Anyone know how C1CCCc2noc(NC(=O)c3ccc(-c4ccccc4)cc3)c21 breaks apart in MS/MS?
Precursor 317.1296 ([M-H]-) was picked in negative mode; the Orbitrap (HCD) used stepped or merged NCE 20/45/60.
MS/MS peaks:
| m/z | rel. int. |
|---|---|
| 41.998 | 200 |
| 66.034 | 87 |
| 82.066 | 49 |
| 92.050 | 61 |
| 136.064 | 52 |
| 273.139 | 142 |
| 317.130 | 999 |
